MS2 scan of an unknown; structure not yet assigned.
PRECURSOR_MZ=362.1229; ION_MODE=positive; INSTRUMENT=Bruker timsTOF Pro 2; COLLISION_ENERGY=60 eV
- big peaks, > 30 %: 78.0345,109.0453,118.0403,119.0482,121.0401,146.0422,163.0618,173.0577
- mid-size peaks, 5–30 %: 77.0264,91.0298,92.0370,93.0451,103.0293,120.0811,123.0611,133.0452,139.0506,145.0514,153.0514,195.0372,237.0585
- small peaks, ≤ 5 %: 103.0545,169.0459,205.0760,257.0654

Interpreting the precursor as [M+H]+ gives M = 362.1229 - 1.0073, i.e. 361.1156 Da.
Of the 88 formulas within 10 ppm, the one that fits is C17H14F3N5O (+1.6 ppm, RDBE 12).
Peak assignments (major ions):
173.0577 C9H8F3+, loss of C8H7N5O
153.0514 C9H7F2+, loss of C8H8FN5O
145.0514 C7H5N4+, loss of C10H10F3NO
133.0452 C9H6F+, loss of C8H9F2N5O
121.0401 C6H5N2O+, loss of C11H10F3N3
Assign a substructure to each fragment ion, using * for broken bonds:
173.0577 *C(C)(c1ccccc1)C(F)(F)F
145.0514 *c1ccc(-n2cncn2)nc1
121.0401 *NC(=O)c1ccc(*)nc1
Which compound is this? 6-(1H-1,2,4-triazol-1-yl)-N-(1,1,1-trifluoro-2-phenylpropan-2-yl)pyridine-3-carboxamide, C17H14F3N5O, SMILES CC(NC(=O)c1ccc(-n2cncn2)nc1)(c1ccccc1)C(F)(F)F.
Without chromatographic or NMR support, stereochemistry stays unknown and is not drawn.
